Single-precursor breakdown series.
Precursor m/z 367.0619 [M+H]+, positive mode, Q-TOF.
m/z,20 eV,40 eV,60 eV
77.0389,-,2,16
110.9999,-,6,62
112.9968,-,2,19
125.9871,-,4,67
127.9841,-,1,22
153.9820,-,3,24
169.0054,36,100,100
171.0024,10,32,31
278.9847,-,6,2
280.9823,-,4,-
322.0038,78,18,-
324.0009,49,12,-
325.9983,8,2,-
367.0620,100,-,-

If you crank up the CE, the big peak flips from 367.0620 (C17H17Cl2N2O3+) to 169.0054 (C8H6ClO2+).
Exercise: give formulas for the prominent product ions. 322.0038 C15H10Cl2NO3+, 169.0054 C8H6ClO2+, 110.9999 C6H4Cl+, 77.0389 C6H5+
Which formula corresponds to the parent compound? C17H16Cl2N2O3
Any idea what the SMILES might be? COc1ccc(Cl)cc1C(=O)Nc1ccc(Cl)c(C(=O)N(C)C)c1
